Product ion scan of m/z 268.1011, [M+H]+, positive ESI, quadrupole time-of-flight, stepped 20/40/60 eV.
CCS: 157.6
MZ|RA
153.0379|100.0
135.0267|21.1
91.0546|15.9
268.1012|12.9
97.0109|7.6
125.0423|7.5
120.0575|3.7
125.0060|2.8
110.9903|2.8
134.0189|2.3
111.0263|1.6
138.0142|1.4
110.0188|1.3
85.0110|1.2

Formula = C13H17NO3S
Smiles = CC(C)c1ccsc1C(=O)N1CCC(C(=O)O)C1
